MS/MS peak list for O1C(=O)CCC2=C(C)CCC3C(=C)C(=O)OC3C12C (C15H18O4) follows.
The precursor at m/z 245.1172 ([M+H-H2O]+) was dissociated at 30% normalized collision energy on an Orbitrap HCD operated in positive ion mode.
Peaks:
mass:157.1010 | y:100
mass:199.1118 | y:88
mass:175.1118 | y:77
mass:171.1169 | y:50
mass:245.1171 | y:47
mass:143.0853 | y:44
mass:203.1069 | y:42
mass:175.0755 | y:41
mass:185.0962 | y:34
mass:227.1068 | y:29
mass:217.1226 | y:28
mass:189.1276 | y:26
mass:161.0598 | y:26
mass:181.1014 | y:22
mass:129.0697 | y:22
mass:147.0804 | y:22
mass:105.0696 | y:22
mass:55.0177 | y:21
mass:145.1012 | y:20
mass:131.0854 | y:20
